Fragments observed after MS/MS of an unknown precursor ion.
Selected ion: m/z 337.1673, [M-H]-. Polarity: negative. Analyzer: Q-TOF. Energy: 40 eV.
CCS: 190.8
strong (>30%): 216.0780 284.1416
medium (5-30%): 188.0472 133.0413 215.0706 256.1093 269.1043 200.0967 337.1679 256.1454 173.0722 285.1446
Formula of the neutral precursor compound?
C19H22N4O2
Which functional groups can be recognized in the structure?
amide, nitrile, benzene ring, imidazole
Structure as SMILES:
N#CCCN(C(=O)c1ccc2c(c1)[nH]c(=O)n2C1CCCC1)C1CC1
